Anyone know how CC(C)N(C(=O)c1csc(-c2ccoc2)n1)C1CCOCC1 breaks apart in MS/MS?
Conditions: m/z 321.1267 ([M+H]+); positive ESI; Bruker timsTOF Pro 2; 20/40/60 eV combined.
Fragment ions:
**dominant [above 30% of base peak]** 177.997 [C8H4NO2S+] 237.070 [C11H13N2O2S+]
**intermediate [5-30%]** 195.023 279.081 [C13H15N2O3S+] 150.001 [C7H4NOS+] 249.070 [C12H13N2O2S+] 106.029 [C6H4NO+] 177.012 [C8H5N2OS+] 321.128 [C16H21N2O3S+]
**minor [below 5%]** 122.006 [C6H4NS+] 196.007
Ion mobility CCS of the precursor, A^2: 174.1
